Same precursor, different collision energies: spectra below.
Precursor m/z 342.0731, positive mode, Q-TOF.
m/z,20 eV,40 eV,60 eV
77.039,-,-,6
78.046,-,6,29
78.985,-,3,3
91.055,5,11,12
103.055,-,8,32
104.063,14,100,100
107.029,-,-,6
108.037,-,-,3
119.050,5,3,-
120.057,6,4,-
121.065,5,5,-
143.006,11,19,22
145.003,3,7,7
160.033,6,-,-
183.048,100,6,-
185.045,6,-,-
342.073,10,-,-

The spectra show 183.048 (C9H11O2S+) as the strongest signal at low energy, with 104.063 (C8H8+) taking its place at high energy.
ADDUCT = [M+H]+
FORMULA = C16H17ClFNO2S
SMILES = C(C(NCc1ccc(Cl)c(F)c1)c1ccccc1)S(C)(=O)=O
